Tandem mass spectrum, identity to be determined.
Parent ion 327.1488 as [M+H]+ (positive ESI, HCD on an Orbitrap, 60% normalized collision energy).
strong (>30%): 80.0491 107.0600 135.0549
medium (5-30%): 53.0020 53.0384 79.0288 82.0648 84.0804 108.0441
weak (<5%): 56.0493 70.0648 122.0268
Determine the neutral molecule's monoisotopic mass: 326.1413. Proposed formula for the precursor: C14H23N4O3S+. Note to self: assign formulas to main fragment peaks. 135.0549 C7H7N2O+, 108.0441 C6H6NO+, 107.0600 C6H7N2+, 84.0804 C5H10N+, 82.0648 C5H8N+, 80.0491 C5H6N+, 53.0384 C4H5+, 53.0020 C3HO+. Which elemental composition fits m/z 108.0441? C6H6NO+. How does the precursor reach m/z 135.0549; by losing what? C7H16N2O2S. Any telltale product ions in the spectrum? 84.0804 = tetrahydropyridinium (piperidine type). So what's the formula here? C14H22N4O3S. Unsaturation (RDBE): 6. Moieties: amide; sulfonamide; piperidine; pyrimidine. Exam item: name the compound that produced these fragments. N-[1-(ethanesulfonyl)piperidin-4-yl]-4-ethylpyrimidine-5-carboxamide. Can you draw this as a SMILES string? CCc1ncncc1C(=O)NC1CCN(S(=O)(=O)CC)CC1.
